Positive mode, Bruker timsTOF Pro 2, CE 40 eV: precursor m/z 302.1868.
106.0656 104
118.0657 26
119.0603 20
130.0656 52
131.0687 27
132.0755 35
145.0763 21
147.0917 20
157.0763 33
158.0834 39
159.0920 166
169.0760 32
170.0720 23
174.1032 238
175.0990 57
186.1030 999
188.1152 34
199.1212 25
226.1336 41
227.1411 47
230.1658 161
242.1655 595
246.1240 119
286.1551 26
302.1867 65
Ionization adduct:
[M+H]+
Proposed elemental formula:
C17H23N3O2
Can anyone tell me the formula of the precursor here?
C17H24N3O2+
Which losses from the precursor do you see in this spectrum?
C4H8 (butene) to 246.1240
Structure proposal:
c1(NC(=O)COC)c(C)c(C(C)(C)C)nn1-c1ccccc1
